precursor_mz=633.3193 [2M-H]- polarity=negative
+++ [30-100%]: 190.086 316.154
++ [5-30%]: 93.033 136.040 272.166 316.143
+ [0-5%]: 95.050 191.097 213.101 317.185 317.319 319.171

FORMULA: C18H23NO4
FRAGMENTS: 316.154 C18H22NO4-; 272.166 C17H22NO2-; 190.086 C11H12NO2-; 136.040 C7H6NO2-; 93.033 C6H5O-
GROUPS: carboxylic acid; amide; benzene ring; pyrrolidine
SMILES: O=C(O)C1CCN(C(=O)c2ccccc2OC2CCCCC2)C1
INSTRUMENT: Bruker timsTOF Pro 2
COLLISION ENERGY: 60 eV
CCS: 248.8
